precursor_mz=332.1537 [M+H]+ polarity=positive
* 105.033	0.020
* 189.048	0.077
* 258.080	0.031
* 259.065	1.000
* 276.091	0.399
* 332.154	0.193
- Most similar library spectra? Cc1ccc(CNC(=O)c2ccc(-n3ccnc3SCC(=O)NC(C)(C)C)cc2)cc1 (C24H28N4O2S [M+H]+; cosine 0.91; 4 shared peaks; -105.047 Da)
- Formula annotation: C16H21N5OS
- Peak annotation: 276.091 C12H14N5OS+, 259.065 C12H11N4OS+, 258.080 C12H12N5S+
- Which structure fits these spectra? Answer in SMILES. C(=O)(CSc1nnc2n1CCN2c1ccccc1)NC(C)(C)C
- MS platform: Orbitrap ID-X
- Which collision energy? NCE 30
